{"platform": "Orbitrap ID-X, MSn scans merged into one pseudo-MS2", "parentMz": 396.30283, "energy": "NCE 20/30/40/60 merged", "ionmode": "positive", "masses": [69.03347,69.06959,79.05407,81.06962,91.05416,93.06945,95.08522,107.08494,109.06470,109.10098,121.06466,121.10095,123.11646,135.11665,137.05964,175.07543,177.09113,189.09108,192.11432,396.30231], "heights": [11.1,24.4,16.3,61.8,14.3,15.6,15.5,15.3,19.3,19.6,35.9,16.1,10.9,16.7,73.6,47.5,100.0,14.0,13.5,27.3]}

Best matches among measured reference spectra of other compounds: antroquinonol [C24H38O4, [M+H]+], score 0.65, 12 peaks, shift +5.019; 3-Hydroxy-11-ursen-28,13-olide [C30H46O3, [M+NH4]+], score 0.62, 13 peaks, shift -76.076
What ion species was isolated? [M]+
Neutral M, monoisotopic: 396.3028
Candidate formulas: C22H43F3S (-1.0 ppm), C18H42FN4O2P (+1.1 ppm), C27H40O2 (+1.4 ppm), C17H38F2N6O2 (+2.4 ppm), C22H41ClN4 (+3.5 ppm); 11 CHNOPSFCl formulas within 5 ppm
What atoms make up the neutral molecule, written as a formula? C27H40O2
Assign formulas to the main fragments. 177.09113 C11H13O2+; 175.07543 C11H11O2+; 137.05964 C8H9O2+; 121.06466 C8H9O+; 109.10098 C8H13+; 109.06470 C7H9O+; 81.06962 C6H9+; 69.06959 C5H9+
Diagnostic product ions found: 69.06959 = prenyl cation
Structural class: Prenol lipids / Quinone and hydroquinone lipids
Canonical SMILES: CC(C)=CCCC(C)=CCCC(C)=CCCC1(C)CCc2cc(O)cc(C)c2O1
What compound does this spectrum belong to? delta-Tocotrienol
